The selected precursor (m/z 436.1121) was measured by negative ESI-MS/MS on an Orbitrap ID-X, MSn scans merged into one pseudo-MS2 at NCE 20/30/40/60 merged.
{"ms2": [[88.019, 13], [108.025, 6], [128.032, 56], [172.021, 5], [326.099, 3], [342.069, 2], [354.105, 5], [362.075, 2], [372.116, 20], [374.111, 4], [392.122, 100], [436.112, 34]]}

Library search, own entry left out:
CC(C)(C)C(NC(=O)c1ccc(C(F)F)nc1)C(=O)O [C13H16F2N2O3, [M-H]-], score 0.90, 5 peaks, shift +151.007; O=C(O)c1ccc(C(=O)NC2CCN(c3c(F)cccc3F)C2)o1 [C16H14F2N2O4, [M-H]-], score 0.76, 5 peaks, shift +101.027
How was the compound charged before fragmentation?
[M-H]-
Candidate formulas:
C17H25ClFN3O5S (+1.4 ppm), C34H15N (-2.5 ppm), C22H22ClF2NO4 (-2.7 ppm), C18H26ClF2N3OS2 (+4.5 ppm), C24H18F3N3S (+4.6 ppm); 125 CHNOPSFCl formulas within 5 ppm
Which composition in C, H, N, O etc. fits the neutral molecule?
C22H22ClF2NO4
Assign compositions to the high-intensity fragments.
392.122 C21H21ClF2NO2-; 372.116 C21H20ClFNO2-; 172.021 C7H4F2NO2-; 128.032 C6H4F2N-; 108.025 C6H3FN-
Class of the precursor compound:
Anilides
Give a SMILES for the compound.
CC1(C)CCC(C)(C)c2c1cc(C(=O)Nc1cc(F)c(C(=O)O)c(F)c1)c(O)c2Cl
